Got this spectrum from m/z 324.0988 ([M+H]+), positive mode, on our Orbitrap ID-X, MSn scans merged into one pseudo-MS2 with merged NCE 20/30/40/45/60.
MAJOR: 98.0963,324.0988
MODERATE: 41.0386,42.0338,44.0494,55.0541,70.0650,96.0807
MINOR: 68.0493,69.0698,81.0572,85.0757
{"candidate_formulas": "C12H16F3N3O2S (0.0 ppm), C11H18ClF4NO3 (+1.2 ppm), C16H18ClNO4 (-2.8 ppm), C9H14F5N3O4 (+3.3 ppm), C15H15F2N3OS (+3.5 ppm); 29 CHNOPSFCl formulas within 5 ppm", "formula": "C12H16F3N3O2S", "precursor_ion": "C12H17F3N3O2S+", "fragments": "98.0963 C6H12N+, 96.0807 C6H10N+, 70.0650 C4H8N+, 68.0493 C4H6N+, 55.0541 C4H7+, 44.0494 C2H6N+, 42.0338 C2H4N+, 41.0386 C3H5+", "smiles": "CN1CCC(NS(=O)(=O)c2cccnc2C(F)(F)F)CC1", "name": "N-(1-methylpiperidin-4-yl)-2-(trifluoromethyl)pyridine-3-sulfonamide"}
